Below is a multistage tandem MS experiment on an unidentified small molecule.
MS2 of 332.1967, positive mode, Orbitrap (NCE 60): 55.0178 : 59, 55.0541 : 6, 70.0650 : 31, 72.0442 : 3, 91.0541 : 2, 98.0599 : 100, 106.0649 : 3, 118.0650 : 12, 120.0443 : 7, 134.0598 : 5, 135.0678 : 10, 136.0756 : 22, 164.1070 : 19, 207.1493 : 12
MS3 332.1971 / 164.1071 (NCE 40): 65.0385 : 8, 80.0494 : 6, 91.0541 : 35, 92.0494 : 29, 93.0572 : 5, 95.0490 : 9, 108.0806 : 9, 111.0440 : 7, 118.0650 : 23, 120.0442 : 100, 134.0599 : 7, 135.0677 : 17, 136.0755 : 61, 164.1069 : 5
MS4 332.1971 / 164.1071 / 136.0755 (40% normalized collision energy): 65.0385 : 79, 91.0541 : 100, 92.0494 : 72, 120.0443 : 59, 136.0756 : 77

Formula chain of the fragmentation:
C18H26N3O3+, minus C8H12N2O2 gives C10H14NO+, minus C2H4 gives C8H10NO+
{"adduct": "[M+H]+", "formula": "C18H25N3O3", "smiles": "CCOc1ccccc1N1CCN(C(=O)C2CCCC(=O)N2)CC1"}
